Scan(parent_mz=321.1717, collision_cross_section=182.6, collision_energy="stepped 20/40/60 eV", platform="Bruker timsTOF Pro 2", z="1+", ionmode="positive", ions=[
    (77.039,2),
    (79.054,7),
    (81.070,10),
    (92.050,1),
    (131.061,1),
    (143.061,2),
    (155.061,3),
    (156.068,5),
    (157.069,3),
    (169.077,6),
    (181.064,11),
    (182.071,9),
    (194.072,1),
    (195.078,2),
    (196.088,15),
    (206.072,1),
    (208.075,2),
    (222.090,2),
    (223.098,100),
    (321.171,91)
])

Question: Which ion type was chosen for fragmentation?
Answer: [M+H]+
Question: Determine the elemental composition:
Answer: C19H20N4O
Question: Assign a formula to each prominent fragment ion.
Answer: 223.098 C13H11N4+; 196.088 C12H10N3+; 81.070 C6H9+; 79.054 C6H7+
Question: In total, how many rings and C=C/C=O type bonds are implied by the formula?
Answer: 12
Question: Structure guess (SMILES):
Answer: c12nc3ccccc3n1c(NC1CCC(O)CC1)cc(C)c2C#N
